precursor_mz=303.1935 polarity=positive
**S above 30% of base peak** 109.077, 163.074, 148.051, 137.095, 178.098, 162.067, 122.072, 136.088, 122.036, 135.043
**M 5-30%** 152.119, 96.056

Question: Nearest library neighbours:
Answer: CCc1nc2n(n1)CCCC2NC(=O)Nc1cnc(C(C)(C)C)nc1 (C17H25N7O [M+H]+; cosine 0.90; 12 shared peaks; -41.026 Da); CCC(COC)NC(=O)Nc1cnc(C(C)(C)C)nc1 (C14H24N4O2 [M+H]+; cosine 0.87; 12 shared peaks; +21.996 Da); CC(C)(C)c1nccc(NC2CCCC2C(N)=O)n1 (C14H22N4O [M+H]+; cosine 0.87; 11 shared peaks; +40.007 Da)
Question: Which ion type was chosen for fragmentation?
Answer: [M+H]+
Question: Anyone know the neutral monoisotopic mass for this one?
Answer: 302.1855
Question: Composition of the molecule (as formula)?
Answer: C15H22N6O
Question: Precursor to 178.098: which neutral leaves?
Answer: C6H11N3
Question: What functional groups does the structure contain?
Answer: urea; pyrazole; pyrimidine
Question: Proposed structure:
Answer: CC(NC(=O)Nc1cnc(C(C)(C)C)nc1)c1cnn(C)c1
Question: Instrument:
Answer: Bruker timsTOF Pro 2
Question: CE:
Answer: 60 eV
Question: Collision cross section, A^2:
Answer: 180.5
